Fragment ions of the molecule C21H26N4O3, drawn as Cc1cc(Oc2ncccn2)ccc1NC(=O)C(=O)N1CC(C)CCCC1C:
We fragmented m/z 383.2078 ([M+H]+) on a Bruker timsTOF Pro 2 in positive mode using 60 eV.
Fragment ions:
strong [30-100%] | 185.0715
medium [5-30%] | 93.0585 104.0505 106.0656 126.1287 130.0662 144.0692 154.1243 157.0767 159.0925 169.0767 171.0559 200.0828 228.0776
weak [0-5%] | 77.0395 109.1022 144.0815 158.0847 183.0572 202.0986
CCS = 209.8
